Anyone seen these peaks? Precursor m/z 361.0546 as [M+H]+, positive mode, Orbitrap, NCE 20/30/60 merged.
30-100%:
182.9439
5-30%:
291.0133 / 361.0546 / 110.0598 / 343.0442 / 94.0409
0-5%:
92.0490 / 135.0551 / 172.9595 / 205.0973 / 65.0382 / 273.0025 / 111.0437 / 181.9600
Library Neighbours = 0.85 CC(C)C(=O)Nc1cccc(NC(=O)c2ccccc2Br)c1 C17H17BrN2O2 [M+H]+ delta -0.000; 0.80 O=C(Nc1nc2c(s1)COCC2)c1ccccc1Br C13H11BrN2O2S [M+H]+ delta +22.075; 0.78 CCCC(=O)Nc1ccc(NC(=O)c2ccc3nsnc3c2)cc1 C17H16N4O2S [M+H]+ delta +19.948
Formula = C17H17BrN2O2
Fragments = 343.0442 C17H16BrN2O+; 291.0133 C13H12BrN2O+; 182.9439 C7H4BrO+; 135.0551 C7H7N2O+; 92.0490 C6H6N+
Groups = amide; benzene ring; aryl bromide
Smiles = CCCC(=O)Nc1cccc(NC(=O)c2ccccc2Br)c1
